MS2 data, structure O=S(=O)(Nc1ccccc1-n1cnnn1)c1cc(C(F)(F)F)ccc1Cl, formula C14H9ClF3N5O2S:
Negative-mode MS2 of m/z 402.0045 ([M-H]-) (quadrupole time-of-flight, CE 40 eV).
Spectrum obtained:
178.9886 [100] 234.0468 [54] 274.0600 [37] 254.0532 [20] 242.9509 [7] 132.0567 [2]
